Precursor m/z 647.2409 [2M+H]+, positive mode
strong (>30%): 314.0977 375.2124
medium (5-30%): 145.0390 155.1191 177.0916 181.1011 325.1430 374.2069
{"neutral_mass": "323.1182", "formula": "C17H14FN5O", "groups": "amide, aniline nitrogen, nitrile, benzene ring, pyridine, aryl fluoride", "smiles": "N#Cc1c(F)cccc1NCCNC(=O)c1c[nH]c2ncccc12", "instrument": "Bruker timsTOF Pro 2", "collision_energy": "40 eV", "ccs": "242.3"}
